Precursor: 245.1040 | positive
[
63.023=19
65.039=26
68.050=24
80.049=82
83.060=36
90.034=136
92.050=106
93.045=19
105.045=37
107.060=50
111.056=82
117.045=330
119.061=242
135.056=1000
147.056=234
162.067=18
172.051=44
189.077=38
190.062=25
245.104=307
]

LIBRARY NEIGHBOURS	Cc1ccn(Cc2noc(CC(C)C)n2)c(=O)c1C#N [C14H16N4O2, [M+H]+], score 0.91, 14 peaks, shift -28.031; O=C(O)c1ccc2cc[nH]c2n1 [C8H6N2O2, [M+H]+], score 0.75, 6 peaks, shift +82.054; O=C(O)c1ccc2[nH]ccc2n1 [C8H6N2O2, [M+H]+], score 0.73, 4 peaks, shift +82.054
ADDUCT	[M+H]+
FORMULA	C12H12N4O2
PRECURSOR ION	C12H13N4O2+
RDBE	9
NAME	1-[(5-ethyl-1,2,4-oxadiazol-3-yl)methyl]-4-methyl-2-oxo-1,2-dihydropyridine-3-carbonitrile
SMILES	CCc1nc(Cn2ccc(C)c(C#N)c2=O)no1
INSTRUMENT	Bruker timsTOF Pro 2
COLLISION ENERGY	20/40/60 eV combined
CCS	154.0
